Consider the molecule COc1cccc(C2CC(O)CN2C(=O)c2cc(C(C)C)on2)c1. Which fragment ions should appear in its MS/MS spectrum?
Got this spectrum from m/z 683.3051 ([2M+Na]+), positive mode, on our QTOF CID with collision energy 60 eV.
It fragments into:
- (105.0691,143) [C8H9+]
- (134.0591,94) [C8H8NO+]
- (135.0790,224)
- (135.0832,137)
- (159.0821,268) [C11H11O+]
- (202.0866,155) [C12H12NO2+]
- (353.1480,1000) [C18H22N2NaO4+]
CCS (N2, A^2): 263.0
